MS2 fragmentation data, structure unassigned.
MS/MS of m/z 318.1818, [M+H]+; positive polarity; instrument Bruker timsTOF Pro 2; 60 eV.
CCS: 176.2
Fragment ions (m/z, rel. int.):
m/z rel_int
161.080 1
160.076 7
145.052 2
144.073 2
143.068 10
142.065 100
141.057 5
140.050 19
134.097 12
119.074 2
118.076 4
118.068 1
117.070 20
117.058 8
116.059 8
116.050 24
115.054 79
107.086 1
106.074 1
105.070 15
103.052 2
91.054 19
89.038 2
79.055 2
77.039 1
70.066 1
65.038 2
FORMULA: C17H23N3O3
NAME: methyl 4-[(1,2,3,4-tetrahydroisoquinoline-2-carbonyl)amino]piperidine-1-carboxylate
SMILES: COC(=O)N1CCC(NC(=O)N2CCc3ccccc3C2)CC1
